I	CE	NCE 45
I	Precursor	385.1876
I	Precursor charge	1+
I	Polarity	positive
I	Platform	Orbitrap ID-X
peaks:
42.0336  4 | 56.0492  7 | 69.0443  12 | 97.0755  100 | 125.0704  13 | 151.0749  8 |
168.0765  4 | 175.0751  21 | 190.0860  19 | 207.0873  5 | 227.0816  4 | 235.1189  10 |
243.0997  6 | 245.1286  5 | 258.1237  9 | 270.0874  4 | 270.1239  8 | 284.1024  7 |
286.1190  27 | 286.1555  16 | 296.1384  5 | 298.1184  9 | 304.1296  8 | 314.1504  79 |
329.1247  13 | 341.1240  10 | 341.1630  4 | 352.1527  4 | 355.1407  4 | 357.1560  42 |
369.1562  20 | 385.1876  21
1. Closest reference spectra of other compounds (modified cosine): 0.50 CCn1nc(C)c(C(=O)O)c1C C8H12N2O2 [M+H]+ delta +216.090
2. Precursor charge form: [M+H]+
3. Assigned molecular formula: C20H24N4O4
4. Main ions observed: 369.1562 C19H21N4O4+, 357.1560 C18H21N4O4+, 355.1407 C18H19N4O4+, 341.1240 C17H17N4O4+, 329.1247 C16H17N4O4+, 235.1189 C11H15N4O2+, 207.0873 C9H11N4O2+, 151.0749 C9H11O2+
5. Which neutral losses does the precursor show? C2H4 (ethylene) to 357.1560
6. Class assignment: Organoheterocyclic compounds > Imidazopyrimidines > Purines and purine derivatives
7. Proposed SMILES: CCn1c(=O)c2c(nc(C=Cc3ccc(OC)c(OC)c3)n2C)n(CC)c1=O
8. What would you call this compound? Istradefylline
